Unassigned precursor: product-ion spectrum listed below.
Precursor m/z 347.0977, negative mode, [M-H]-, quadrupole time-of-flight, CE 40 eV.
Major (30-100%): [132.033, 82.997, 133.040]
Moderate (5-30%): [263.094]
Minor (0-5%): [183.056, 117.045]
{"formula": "C19H16N4OS", "groups": "amide, aniline nitrogen, benzene ring, pyridine, thiophene, imidazole", "smiles": "O=C(Nc1ccccc1NCc1cn2ccccc2n1)c1cccs1"}
